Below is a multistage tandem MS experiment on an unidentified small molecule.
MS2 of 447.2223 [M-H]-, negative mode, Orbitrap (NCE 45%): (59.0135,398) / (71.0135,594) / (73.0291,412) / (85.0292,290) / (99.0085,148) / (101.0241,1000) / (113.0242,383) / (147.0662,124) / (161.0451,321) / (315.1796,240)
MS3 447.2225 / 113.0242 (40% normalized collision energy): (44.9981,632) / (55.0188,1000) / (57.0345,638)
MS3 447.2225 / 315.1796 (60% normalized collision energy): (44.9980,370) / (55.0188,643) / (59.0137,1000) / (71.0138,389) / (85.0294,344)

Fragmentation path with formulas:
C21H35O10-, minus C16H30O7 gives C5H5O3-
C21H35O10-, minus C5H8O4 gives C16H27O6-
Assigned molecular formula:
C21H36O10
Suggested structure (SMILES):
CC1(C)C2CCC(COC3OC(COC4OCC(O)(CO)C4O)C(O)C(O)C3O)C1C2
